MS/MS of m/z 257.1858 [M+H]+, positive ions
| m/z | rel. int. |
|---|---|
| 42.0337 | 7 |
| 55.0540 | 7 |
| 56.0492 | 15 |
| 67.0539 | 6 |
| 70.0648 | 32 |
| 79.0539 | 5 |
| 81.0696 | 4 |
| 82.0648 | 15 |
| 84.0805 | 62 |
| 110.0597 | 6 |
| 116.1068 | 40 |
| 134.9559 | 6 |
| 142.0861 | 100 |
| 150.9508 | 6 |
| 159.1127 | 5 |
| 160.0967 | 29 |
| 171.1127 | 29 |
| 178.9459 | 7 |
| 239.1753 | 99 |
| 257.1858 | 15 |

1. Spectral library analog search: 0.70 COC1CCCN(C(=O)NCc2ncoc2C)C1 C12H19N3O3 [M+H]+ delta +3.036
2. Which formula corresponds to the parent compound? C13H24N2O3
3. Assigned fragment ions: 239.1753 C13H23N2O2+, 171.1127 C8H15N2O2+, 142.0861 C7H12NO2+, 116.1068 C6H14NO+, 84.0805 C5H10N+, 82.0648 C5H8N+, 70.0648 C4H8N+, 56.0492 C3H6N+
4. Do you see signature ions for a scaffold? 84.0805 = tetrahydropyridinium (piperidine type)
5. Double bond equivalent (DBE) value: 3
6. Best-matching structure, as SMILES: COC1CCCN(C(=O)NCCC2(O)CCC2)C1
7. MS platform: Orbitrap ID-X
8. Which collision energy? stepped or merged NCE 20/30/60
